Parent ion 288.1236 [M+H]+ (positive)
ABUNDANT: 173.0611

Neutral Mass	287.1158
Formula	C16H17NO4
Fragments	173.0611 C11H9O2+
Name	5-ethyl-N-(5-methyl-2-oxooxolan-3-yl)-1-benzofuran-3-carboxamide
Smiles	CCc1ccc2occ(C(=O)NC3CC(C)OC3=O)c2c1
Instrument	Bruker timsTOF Pro 2
Collision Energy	20 eV
Ccs	166.0
